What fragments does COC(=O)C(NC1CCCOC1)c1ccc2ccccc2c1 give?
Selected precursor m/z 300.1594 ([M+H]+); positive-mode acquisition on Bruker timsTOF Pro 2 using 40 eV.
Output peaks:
#m/e	Relative
171.0812	100
156.0574	23
128.0628	12
155.0501	9
199.0763	7
143.0862	4
141.0708	4
127.0548	2
